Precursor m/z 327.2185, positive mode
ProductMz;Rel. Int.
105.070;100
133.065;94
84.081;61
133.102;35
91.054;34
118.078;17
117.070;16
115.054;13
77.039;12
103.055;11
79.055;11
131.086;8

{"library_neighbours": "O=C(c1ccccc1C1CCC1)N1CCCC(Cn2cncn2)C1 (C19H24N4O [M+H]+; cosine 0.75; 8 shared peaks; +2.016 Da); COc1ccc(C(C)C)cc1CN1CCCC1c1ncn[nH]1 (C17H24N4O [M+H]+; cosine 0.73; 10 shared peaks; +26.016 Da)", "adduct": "[M+H]+", "neutral_mass": "326.2107", "formula": "C19H26N4O", "fragments": "133.065 C9H9O+, 105.070 C8H9+, 84.081 C5H10N+", "diagnostic_ions": "91.054 = benzyl/tropylium, 84.081 = tetrahydropyridinium (piperidine type), 77.039 = phenyl", "rdbe": "9", "smiles": "CC(C)c1ccc(CCC(=O)N2CCC(n3ccnn3)CC2)cc1", "instrument": "Bruker timsTOF Pro 2", "collision_energy": "60 eV", "ccs": "174.1"}
